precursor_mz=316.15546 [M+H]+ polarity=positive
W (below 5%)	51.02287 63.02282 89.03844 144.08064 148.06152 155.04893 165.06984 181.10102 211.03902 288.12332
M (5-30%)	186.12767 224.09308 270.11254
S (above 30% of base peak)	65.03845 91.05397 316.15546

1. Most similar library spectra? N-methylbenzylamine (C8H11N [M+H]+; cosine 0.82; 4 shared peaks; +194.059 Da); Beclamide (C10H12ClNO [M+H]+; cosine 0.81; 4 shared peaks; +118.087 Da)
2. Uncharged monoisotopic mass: 315.1484
3. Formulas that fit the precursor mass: C13H24F3NO2S (+0.6 ppm), C19H17N5 (-0.7 ppm), C12H23F2NO6 (-3.7 ppm); 18 CHNOPSFCl formulas within 5 ppm
4. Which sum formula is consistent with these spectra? C19H17N5
5. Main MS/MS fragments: 224.09308 C12H10N5+; 148.06152 C6H6N5+; 91.05397 C7H7+
6. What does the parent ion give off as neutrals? C7H8 (toluene) to 224.09308
7. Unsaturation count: 14
8. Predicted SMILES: N#Cc1cnc(N(Cc2ccccc2)Cc2ccccc2)nc1N
9. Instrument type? Orbitrap ID-X, MSn scans merged into one pseudo-MS2
10. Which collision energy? NCE 20/30/40/60 merged
